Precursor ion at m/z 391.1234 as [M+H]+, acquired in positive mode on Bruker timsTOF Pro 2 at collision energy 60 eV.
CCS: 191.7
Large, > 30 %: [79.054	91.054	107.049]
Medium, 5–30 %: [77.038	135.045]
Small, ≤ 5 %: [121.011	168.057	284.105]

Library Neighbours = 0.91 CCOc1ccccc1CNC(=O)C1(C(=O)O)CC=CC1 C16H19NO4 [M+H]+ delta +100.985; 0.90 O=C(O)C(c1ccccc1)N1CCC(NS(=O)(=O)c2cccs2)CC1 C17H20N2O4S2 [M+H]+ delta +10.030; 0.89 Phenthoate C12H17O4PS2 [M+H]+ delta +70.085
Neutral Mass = 390.1150
Candidate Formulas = C15H23ClF4N2OS (+1.4 ppm), C18H17ClF2N6 (-2.6 ppm), C21H18N4O2S (+2.8 ppm); 156 CHNOPSFCl formulas within 10 ppm
Formula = C21H18N4O2S
Smiles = CCOC(=O)C(Sc1ncnc2c1cnn2-c1ccccc1)c1ccccc1
